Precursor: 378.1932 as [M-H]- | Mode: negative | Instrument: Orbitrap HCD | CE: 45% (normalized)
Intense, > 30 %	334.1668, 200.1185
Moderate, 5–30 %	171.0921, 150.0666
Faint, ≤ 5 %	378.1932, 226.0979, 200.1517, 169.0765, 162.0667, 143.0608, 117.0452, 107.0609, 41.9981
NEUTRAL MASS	379.2008
PRECURSOR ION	C21H24N5O2-
FRAGMENTS	334.1668 C19H20N5O-, 200.1185 C12H14N3-, 171.0921 C11H11N2-, 169.0765 C11H9N2-, 162.0667 C8H8N3O-, 150.0666 C7H8N3O-, 107.0609 C6H7N2-
FORMULA	C21H25N5O2
RDBE	12
GROUPS	amide, pyridine, piperidine, pyrazole
SMILES	n1[nH]c2c(c1C(=O)N1CCC(c3c[nH]c4ncccc34)CC1)CC(C)OC2C
